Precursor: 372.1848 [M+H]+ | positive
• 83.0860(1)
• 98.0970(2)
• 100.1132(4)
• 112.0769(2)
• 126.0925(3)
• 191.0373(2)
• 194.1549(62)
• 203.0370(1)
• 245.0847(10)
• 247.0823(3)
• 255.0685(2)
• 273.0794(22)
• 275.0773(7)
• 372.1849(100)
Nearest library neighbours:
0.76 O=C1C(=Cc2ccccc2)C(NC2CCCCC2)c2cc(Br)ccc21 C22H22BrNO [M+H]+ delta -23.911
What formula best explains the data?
C21H26ClN3O
Major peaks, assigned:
273.0794 C15H14ClN2O+, 245.0847 C14H14ClN2+, 194.1549 C12H20NO+, 126.0925 C7H12NO+, 100.1132 C6H14N+
Single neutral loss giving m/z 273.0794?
C6H13N
Which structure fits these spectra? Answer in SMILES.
O=C(C1CCN(c2ccnc3cc(Cl)ccc23)CC1)N1CCCCCC1
Which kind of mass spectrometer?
Bruker timsTOF Pro 2
CE:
40 eV
CCS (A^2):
192.9
